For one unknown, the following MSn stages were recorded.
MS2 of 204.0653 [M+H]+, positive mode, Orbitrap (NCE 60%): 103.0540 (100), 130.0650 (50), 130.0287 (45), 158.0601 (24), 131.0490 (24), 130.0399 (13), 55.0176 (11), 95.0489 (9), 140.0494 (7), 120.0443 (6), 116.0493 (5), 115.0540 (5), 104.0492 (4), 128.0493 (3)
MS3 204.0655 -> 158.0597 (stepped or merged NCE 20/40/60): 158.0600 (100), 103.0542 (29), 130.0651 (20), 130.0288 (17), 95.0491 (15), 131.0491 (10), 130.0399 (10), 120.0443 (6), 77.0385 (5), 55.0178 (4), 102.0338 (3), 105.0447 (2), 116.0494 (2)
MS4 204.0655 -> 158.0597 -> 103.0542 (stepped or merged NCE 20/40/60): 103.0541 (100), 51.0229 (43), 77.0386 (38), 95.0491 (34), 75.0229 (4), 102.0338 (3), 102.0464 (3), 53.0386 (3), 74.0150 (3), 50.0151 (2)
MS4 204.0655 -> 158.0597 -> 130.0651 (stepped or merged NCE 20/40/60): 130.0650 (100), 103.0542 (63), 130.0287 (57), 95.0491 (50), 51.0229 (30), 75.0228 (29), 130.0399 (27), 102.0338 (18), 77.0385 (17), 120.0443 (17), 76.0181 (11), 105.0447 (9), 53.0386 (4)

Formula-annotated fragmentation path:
C11H10NO3+ -(CH2O2)-> C10H8NO+ -(C2HNO)-> C8H7+
C11H10NO3+ -(CH2O2)-> C10H8NO+ -(CO)-> C9H8N+
Q: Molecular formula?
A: C11H9NO3
Q: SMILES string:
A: Cc1c(C(=O)O)[nH]c(=O)c2ccccc12
